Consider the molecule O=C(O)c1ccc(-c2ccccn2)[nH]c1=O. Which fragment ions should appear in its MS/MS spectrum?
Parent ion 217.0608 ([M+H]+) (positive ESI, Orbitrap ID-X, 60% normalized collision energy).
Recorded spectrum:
m/z (Th)  Relative intensity
89.038  7
116.049  100
134.060  19
142.053  9
143.060  16
155.060  2
171.055  10
217.061  6
